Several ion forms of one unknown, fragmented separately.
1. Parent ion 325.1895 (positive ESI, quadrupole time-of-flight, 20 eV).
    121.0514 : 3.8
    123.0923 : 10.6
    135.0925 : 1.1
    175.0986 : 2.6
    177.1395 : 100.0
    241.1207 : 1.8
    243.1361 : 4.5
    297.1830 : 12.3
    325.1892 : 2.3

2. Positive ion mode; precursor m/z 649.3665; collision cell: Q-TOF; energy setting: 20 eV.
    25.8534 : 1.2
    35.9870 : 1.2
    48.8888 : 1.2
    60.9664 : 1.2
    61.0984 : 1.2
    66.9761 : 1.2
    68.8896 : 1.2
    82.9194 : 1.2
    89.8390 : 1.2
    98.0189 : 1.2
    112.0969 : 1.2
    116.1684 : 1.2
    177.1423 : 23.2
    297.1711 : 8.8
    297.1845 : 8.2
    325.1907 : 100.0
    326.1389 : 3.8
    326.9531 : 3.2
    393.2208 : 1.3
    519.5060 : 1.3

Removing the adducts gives 324.1822 from 325.1895 as [M+H]+; 324.1796 from 649.3665 as [2M+H]+.
{"formula": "C16H20N8", "fragments": "from the [M+H]+ precursor, 177.1395 C11H17N2+; 123.0923 C7H11N2+", "smiles": "CC1(C)CN(c2nccn3nnnc23)C1c1nccn1CC1CC1", "name": "1-(cyclopropylmethyl)-2-(3,3-dimethyl-1-{[1,2,3,4]tetrazolo[1,5-a]pyrazin-8-yl}azetidin-2-yl)-1H-imidazole"}
